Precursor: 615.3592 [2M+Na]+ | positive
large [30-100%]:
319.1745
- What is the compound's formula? C14H24N4O3
- Instrument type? Bruker timsTOF Pro 2
- Which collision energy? 20/40/60 eV combined
- Collision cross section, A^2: 262.2
